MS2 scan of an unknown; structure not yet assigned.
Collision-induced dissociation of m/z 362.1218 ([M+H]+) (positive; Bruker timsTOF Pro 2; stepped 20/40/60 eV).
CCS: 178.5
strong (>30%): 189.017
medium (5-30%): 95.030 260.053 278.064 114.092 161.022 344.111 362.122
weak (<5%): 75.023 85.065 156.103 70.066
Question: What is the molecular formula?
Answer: C16H18F3NO5
Question: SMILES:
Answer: O=C(O)CCN(C(=O)c1ccc(OC(F)(F)F)cc1)C1CCOCC1
